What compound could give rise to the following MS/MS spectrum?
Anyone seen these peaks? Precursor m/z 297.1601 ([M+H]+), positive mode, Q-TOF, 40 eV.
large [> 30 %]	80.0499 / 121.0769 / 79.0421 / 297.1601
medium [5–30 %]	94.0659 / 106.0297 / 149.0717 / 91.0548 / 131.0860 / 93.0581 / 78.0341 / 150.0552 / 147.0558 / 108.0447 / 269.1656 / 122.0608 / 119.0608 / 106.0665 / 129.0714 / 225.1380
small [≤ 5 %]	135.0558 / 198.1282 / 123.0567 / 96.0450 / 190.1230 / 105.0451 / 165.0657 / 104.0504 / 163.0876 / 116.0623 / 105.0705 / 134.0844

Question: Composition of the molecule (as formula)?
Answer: C18H20N2O2
Question: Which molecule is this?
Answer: 2-(2-phenylethyl)-4-(pyridine-4-carbonyl)morpholine
Question: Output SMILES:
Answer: O=C(c1ccncc1)N1CCOC(CCc2ccccc2)C1
